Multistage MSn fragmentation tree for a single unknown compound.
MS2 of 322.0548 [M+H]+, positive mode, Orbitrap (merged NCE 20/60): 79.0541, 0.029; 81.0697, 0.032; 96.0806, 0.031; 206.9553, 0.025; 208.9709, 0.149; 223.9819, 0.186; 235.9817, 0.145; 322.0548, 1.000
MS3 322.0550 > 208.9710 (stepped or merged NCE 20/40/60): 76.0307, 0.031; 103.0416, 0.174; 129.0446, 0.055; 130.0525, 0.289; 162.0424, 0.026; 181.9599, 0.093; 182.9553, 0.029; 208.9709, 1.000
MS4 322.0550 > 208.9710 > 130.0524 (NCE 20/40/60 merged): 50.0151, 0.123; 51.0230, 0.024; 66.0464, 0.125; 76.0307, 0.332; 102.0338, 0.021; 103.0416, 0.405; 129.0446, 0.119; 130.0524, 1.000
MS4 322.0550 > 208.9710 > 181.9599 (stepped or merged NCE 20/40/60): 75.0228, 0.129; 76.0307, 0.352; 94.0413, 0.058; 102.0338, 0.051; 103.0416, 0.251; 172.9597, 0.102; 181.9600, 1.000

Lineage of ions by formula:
C14H17BrN3O+ -(C6H11NO)-> C8H6BrN2+ -(Br)-> C8H6N2+
C14H17BrN3O+ -(C6H11NO)-> C8H6BrN2+ -(CHN)-> C7H5BrN+
1. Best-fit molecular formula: C14H16BrN3O
2. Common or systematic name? [1-(6-bromoquinazolin-4-yl)piperidin-3-yl]methanol
3. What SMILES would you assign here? OCC1CCCN(c2ncnc3ccc(Br)cc23)C1
